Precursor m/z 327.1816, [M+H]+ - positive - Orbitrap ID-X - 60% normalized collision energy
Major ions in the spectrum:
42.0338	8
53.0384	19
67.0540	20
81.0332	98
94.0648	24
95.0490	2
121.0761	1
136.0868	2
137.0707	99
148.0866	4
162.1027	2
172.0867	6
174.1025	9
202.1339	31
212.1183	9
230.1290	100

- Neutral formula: C18H22N4O2
- Resolved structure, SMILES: C1CCc2nnc(N3CCCC(C(=O)NCc4ccco4)C3)cc21
